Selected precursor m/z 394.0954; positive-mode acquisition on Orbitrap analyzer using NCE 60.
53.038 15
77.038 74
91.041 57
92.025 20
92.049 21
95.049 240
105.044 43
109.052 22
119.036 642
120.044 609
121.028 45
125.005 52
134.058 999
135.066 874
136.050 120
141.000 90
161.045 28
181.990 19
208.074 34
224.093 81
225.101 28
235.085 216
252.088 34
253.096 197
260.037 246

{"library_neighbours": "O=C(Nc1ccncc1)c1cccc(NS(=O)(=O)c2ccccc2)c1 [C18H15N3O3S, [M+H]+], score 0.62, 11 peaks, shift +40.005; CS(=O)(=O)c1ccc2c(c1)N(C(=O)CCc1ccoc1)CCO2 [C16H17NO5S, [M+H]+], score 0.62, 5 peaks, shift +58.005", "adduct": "[M+H]+", "candidate_formulas": "C10H14F2N9O4P (+1.7 ppm), C17H14F3N5OS (+2.6 ppm), C11H22ClFN3O7P (+3.4 ppm), C19H15N5O3S (-3.7 ppm); 81 CHNOPSFCl formulas within 5 ppm", "formula": "C19H15N5O3S", "fragments": "260.037 C13H10NO3S+, 141.000 C6H5O2S+, 135.066 C6H7N4+, 134.058 C6H6N4+, 120.044 C7H6NO+", "smiles": "O=C(Nc1nc2ccncc2[nH]1)c1ccc(NS(=O)(=O)c2ccccc2)cc1"}
